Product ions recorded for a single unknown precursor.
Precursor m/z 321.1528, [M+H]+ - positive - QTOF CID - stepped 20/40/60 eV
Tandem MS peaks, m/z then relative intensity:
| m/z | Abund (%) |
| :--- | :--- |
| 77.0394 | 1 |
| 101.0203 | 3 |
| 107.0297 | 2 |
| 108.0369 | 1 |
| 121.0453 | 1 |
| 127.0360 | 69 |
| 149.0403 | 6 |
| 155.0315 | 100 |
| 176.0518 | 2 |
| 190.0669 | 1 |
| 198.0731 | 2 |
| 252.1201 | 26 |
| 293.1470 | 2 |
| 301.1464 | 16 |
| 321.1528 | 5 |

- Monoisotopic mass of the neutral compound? 320.1449
- Can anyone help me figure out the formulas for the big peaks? 252.1201 C14H16F2NO+; 155.0315 C8H5F2O+; 127.0360 C7H5F2+
- To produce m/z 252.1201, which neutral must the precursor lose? C2H3N3
- What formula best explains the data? C16H18F2N4O
- Degrees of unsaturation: 9
- Which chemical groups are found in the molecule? amide; benzene ring; piperidine
- In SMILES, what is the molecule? O=C(c1cccc(C(F)F)c1)N1CCCC(Cn2ccnn2)C1
- State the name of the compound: 1-[3-(difluoromethyl)benzoyl]-3-[(1H-1,2,3-triazol-1-yl)methyl]piperidine
